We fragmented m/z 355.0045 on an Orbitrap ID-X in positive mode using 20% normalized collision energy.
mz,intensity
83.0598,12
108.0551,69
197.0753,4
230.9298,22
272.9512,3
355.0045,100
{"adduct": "[M+H]+", "neutral_mass": "353.9978", "formula": "C12H11IN4O", "fragments": "272.9512 C8H6IN2O+; 230.9298 C7H4IO+; 108.0551 C5H6N3+; 83.0598 C4H7N2+", "rdbe": "9", "smiles": "Cn1nccc1C=NNC(=O)c1ccccc1I"}
